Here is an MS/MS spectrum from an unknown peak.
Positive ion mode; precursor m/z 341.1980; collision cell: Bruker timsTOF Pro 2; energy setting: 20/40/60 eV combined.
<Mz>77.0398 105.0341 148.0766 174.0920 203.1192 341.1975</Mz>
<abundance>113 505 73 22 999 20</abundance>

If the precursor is [M+H]+, then M = 341.1980 - 1.0073 = 340.1907 Da.
Considering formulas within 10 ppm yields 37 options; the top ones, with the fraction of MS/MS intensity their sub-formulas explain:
C12H24N10S +0.3 ppm, 100%
C16H25FN4O3 -1.0 ppm, 100%
C19H24N4O2 +2.3 ppm, 100%
C17H29N2O3P -2.5 ppm, 100%
C14H25ClN8 +4.9 ppm, 100%
Equal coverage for C19H24N4O2 and C12H24N10S in the MS/MS; the formula we report is C19H24N4O2 (+2.3 ppm, RDBE 10).
Sub-formulas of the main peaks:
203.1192 C12H15N2O+, loss of C7H10N2O
148.0766 C9H10NO+, loss of C10H15N3O
105.0341 C7H5O+, loss of C12H20N4O; benzoyl
77.0398 C6H5+, loss of C13H20N4O2; phenyl
Cleaved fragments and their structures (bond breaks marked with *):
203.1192 *CN1CCN(C(=O)c2ccccc2)CC1
105.0341 *C(=O)c1ccccc1
77.0398 *c1ccccc1
The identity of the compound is O=C(c1ccccc1)N1CCN(Cc2nc(C3CCCC3)no2)CC1, formula C19H24N4O2.
